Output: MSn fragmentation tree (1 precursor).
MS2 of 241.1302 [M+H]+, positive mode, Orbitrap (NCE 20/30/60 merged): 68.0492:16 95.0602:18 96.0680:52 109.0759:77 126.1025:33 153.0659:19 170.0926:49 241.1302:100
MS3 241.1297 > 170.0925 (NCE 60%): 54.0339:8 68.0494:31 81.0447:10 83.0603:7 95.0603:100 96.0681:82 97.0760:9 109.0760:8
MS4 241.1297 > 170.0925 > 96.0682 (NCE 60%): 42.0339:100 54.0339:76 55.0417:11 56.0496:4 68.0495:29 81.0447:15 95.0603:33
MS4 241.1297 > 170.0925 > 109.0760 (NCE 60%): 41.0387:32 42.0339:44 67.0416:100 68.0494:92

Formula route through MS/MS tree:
C10H17N4O3+ -(C3H5NO)-> C7H12N3O2+ -(C2H4NO2)-> C5H8N2+
C10H17N4O3+ -(C3H5NO)-> C7H12N3O2+ -(CH3NO2)-> C6H9N2+
Q: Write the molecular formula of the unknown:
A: C10H16N4O3
Q: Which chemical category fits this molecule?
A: Organic acids and derivatives > Peptidomimetics > Hybrid peptides
Q: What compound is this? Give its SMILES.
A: OC(=O)C(Cc1cncn1C)NC(=O)CCN
Q: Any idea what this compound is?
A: Anserine
Q: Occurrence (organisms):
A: Pyropia yezoensis, Caenorhabditis elegans
